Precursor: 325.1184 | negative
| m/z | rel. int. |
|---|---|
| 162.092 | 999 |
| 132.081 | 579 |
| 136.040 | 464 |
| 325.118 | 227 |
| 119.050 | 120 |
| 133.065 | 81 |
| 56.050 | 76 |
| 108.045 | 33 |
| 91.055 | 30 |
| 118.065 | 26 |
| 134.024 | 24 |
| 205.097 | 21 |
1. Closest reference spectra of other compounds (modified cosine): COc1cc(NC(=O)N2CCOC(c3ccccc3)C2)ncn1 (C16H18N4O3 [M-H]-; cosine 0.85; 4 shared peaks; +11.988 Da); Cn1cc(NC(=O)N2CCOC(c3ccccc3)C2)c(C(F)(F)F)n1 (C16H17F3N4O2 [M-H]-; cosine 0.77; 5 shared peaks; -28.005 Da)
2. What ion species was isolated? [M-H]-
3. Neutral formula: C18H18N2O4
4. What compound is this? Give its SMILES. O=C(Nc1ccc2c(c1)OCO2)N1CCOC(c2ccccc2)C1
5. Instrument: Orbitrap ID-X
6. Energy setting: NCE 30%
